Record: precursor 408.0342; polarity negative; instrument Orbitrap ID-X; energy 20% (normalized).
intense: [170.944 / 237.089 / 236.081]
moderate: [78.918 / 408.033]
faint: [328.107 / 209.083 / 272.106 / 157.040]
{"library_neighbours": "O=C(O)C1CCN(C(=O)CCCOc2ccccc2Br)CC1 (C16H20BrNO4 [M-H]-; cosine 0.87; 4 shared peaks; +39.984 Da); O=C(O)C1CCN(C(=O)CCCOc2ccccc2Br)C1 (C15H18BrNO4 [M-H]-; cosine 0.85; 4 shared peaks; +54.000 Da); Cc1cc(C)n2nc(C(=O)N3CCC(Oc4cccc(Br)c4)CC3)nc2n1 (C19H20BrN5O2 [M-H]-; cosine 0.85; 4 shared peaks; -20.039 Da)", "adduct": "[M-H]-", "neutral_mass": "409.0426", "formula": "C20H16BrN3O2", "smiles": "O=C(NN=Cc1ccncc1)c1ccc(COc2ccccc2Br)cc1"}
